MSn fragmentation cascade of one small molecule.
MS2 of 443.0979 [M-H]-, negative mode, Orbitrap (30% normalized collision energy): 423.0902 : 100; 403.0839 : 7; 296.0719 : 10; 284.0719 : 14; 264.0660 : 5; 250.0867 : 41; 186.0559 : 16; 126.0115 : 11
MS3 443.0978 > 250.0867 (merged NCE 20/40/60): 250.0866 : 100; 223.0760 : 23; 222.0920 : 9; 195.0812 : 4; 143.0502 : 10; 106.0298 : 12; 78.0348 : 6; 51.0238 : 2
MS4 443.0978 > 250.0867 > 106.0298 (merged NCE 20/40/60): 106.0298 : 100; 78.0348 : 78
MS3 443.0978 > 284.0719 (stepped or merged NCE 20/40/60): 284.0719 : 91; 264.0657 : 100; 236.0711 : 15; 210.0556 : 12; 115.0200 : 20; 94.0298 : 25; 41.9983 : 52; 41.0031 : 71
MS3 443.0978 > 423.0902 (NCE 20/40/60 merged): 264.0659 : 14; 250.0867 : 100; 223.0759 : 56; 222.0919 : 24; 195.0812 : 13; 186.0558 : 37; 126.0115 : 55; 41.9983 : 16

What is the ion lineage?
C23H18ClF2N2O3- -(C7H6ClF2NO)-> C16H12NO2-
C23H18ClF2N2O3- -(FH)-> C23H17ClFN2O3-
Formula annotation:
C23H19ClF2N2O3
Q: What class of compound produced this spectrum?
Benzoyl derivatives
Top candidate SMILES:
O=C(Nc1ccc(Cl)cc1)C1CN(C(=O)c2cccc(-c3ccco3)c2)CC(F)(F)C1
